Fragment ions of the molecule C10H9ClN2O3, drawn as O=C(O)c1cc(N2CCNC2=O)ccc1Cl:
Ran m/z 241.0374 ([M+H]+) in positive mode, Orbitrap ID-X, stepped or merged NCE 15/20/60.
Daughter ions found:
#mz	rel_int	Ion
56.0492	0.027	C3H6N+
98.9991	0.034
104.0490	0.062	C7H6N+
117.0569	0.300	C8H7N+
125.0149	0.072	C7H6Cl+
139.0054	0.068	C6H4ClN2+
139.0180	0.141
139.9894	0.048	C6H3ClNO+
171.0079	0.025	C10H3O3+
195.0318	0.066	C9H8ClN2O+
213.0425	0.024	C9H10ClN2O2+
223.0267	1.000	C10H8ClN2O2+
241.0373	0.155	C10H10ClN2O3+
